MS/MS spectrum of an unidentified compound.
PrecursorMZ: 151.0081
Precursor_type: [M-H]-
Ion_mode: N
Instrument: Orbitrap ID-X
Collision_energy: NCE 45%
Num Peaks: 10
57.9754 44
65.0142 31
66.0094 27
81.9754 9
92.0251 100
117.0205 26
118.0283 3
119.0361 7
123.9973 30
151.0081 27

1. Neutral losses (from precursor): H2S (hydrogen sulfide) to 117.0205
2. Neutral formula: C5H4N4S
3. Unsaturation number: 6
4. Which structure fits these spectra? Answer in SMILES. c1nc(S)c2[nH]cnc2n1
5. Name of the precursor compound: mercaptopurine
